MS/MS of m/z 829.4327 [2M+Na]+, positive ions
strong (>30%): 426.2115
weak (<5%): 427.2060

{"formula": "C20H29N5O4", "instrument": "Bruker timsTOF Pro 2", "collision_energy": "40 eV", "ccs": "272.6"}
